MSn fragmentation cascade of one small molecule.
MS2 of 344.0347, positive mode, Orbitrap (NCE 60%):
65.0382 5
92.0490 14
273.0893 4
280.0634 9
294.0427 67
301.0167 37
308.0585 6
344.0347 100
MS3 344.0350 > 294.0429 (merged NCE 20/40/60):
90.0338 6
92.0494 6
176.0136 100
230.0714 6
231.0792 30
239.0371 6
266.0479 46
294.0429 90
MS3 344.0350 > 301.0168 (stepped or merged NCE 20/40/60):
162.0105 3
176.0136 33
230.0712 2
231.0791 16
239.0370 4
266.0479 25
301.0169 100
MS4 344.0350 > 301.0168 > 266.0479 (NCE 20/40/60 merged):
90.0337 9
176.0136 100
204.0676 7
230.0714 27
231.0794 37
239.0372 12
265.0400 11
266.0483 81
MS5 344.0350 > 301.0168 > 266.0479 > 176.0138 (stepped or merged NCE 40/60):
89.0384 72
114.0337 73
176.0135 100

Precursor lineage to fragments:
C17H12Cl2N3O+ -(CH3Cl)-> C16H9ClN3O+
1. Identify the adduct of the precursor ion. [M+H]+
2. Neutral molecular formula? C17H11Cl2N3O
3. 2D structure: c1cccc2[nH]c(-c3c(Cl)c4cc(Cl)ccc4n(C)c3=O)nc12
